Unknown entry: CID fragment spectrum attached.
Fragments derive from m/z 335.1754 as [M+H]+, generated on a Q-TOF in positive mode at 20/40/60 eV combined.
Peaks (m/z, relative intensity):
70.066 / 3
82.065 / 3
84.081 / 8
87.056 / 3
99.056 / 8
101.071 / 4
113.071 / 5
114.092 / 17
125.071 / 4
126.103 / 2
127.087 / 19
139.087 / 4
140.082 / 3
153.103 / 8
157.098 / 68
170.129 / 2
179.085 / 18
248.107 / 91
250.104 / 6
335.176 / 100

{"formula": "C13H26N4O4S", "smiles": "CS(=O)(=O)NC1CCCN(C(=O)NCCN2CCOCC2)C1"}
